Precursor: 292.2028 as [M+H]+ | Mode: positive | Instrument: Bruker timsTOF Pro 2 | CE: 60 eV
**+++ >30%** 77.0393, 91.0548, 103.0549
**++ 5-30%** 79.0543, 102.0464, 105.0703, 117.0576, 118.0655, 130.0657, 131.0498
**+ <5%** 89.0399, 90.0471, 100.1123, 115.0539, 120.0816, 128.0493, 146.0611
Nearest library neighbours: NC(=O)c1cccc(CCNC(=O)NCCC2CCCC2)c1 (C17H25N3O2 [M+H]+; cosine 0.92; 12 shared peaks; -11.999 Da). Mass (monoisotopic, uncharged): 291.1947. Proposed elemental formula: C16H25N3O2. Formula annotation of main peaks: 131.0498 C9H7O+, 130.0657 C9H8N+, 118.0655 C8H8N+, 105.0703 C8H9+, 103.0549 C8H7+, 91.0548 C7H7+, 79.0543 C6H7+, 77.0393 C6H5+. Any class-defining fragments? 91.0548 = benzyl/tropylium; 77.0393 = phenyl. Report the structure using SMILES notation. CCC(CC)CNC(=O)NCCc1cccc(C(N)=O)c1. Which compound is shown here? 3-(2-{[(2-ethylbutyl)carbamoyl]amino}ethyl)benzamide.
